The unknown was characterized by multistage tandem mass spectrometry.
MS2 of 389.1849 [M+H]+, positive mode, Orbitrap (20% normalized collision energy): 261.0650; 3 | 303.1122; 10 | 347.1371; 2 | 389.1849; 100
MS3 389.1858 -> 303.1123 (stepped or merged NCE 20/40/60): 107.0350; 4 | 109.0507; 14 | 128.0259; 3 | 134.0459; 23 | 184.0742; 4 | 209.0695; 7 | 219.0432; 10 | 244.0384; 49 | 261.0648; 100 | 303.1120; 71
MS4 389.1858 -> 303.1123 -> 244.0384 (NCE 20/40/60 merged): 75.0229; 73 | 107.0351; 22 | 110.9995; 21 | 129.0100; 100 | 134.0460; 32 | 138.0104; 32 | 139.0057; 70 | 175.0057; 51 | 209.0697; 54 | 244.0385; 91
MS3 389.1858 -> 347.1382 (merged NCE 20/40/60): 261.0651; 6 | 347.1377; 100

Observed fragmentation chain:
C19H26ClN6O+ -(C5H10O)-> C14H16ClN6+ -(C3H9N)-> C11H7ClN5+
C19H26ClN6O+ -(C3H6)-> C16H20ClN6O+
Formula	C19H25ClN6O
Class	Purines and purine derivatives
Smiles	N(c1nc(Nc2cccc(Cl)c2)c2ncn(C(C)C)c2n1)C(CO)C(C)C
Name	purvalanol A
